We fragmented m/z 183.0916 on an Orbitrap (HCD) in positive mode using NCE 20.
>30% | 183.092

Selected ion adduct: [M+H]+. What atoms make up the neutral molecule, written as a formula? C12H10N2.
